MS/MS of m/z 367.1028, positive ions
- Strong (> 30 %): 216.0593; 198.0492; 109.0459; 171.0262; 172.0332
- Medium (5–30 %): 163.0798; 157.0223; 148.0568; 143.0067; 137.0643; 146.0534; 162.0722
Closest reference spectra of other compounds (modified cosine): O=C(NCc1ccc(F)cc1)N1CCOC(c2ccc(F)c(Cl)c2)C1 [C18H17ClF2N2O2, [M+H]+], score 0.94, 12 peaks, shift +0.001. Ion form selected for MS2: [M+H]+. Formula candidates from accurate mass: C18H17ClF2N2O2 (+2.4 ppm), C12H19ClF4N2O4 (-3.9 ppm), C12H20Cl2N6O3 (-5.1 ppm); 139 CHNOPSFCl formulas within 10 ppm. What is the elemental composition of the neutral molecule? C18H17ClF2N2O2. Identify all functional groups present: urea; benzene ring; morpholine; aryl fluoride; aryl chloride. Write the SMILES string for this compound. C1(c2ccc(F)c(Cl)c2)CN(C(=O)NCc2ccccc2F)CCO1. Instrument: Bruker timsTOF Pro 2. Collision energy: 40 eV. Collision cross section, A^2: 183.8.
